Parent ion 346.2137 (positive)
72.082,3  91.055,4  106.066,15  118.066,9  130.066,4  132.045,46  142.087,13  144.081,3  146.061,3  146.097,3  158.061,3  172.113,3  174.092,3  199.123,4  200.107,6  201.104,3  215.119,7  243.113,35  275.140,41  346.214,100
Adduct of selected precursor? [M+H]+
Candidate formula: C19H27N3O3
Formula, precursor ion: C19H28N3O3+
Structure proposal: COC(=O)N1CCCC(C(=O)Nc2ccccc2CN2CCCC2)C1
Which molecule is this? methyl 3-({2-[(pyrrolidin-1-yl)methyl]phenyl}carbamoyl)piperidine-1-carboxylate
Which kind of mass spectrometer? Bruker timsTOF Pro 2
CE: stepped 20/40/60 eV
